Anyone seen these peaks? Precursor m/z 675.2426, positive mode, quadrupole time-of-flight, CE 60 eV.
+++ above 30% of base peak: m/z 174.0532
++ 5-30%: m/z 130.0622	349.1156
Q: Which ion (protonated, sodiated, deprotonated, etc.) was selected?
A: [2M+Na]+
Q: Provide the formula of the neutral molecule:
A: C18H18N2O4
Q: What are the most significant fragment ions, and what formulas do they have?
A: 349.1156 C18H18N2NaO4+, 174.0532 C8H9NNaO2+, 130.0622 C7H9NNa+
Q: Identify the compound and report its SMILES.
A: Cc1cc(C)nc(C(=O)N2CCOc3ccccc3C2C(=O)O)c1
